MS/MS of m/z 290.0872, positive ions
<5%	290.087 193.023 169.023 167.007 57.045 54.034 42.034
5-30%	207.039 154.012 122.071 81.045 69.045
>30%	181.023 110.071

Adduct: [M+H]+. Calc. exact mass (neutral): 289.0797. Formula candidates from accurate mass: C13H12FN5S (+0.6 ppm), C12H14ClF2N3O (+2.0 ppm), C10H13F2N5OS (-3.3 ppm), C12H11N5O4 (-4.1 ppm), C10H10F3N5O2 (+4.4 ppm); 17 CHNOPSFCl formulas within 5 ppm. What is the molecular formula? C13H12FN5S. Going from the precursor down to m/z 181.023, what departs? C5H7N3. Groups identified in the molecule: benzene ring, thiazole, aryl fluoride. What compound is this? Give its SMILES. n1c(N2CC(c3n[nH]c(C)n3)C2)sc2c(F)cccc12. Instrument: Orbitrap ID-X. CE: NCE 45.
